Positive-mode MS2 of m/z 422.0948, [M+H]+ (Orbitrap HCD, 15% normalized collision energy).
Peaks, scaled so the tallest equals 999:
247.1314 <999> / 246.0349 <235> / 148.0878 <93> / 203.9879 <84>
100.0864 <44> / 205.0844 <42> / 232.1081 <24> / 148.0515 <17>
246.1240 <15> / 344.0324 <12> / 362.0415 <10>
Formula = C19H20ClN3O4S
Fragments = 246.0349 C10H13ClNO2S+; 205.0844 C10H11N3O2+; 203.9879 C7H7ClNO2S+
Groups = methoxy, sulfonamide, benzene ring, aryl chloride
Smiles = COc1ccc(-c2noc(CN(C(C)C)S(=O)(=O)c3ccc(Cl)cc3)n2)cc1
